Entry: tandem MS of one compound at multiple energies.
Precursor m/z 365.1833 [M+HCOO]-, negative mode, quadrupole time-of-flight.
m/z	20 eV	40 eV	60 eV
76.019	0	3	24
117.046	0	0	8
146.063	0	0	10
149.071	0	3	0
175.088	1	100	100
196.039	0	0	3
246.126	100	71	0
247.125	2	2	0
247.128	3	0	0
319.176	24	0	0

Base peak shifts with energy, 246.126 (C13H16N3O2-) first, then 175.088 (C10H11N2O-) at the top of the ramp.
Formula	C16H24N4O3
Smiles	CCNC(=O)c1ccc(N2CCCC(O)(CC(=O)NC)C2)nc1
